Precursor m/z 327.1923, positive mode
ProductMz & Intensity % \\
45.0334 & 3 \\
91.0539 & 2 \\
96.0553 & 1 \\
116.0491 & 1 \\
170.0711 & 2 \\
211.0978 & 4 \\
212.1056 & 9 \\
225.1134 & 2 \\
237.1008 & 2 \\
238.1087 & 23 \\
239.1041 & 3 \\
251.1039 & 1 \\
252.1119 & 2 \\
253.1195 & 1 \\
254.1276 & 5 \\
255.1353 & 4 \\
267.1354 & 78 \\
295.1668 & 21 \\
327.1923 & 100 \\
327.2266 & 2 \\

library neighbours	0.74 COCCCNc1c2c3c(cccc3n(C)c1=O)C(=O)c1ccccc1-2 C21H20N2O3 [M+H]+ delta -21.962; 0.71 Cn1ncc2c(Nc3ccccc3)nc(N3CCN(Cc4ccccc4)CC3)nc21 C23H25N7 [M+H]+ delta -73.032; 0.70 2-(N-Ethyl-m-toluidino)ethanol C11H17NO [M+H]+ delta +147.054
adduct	[M+H]+
neutral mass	326.1855
formula	C17H22N6O
precursor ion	C17H23N6O+
fragments	295.1668 C16H19N6+; 267.1354 C14H15N6+; 255.1353 C13H15N6+; 239.1041 C12H11N6+; 238.1087 C13H12N5+; 45.0334 C2H5O+
smiles	COCCCNc1nc(Nc2ccccc2C)c2cnn(C)c2n1
instrument	Orbitrap ID-X
collision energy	merged NCE 20/45/60
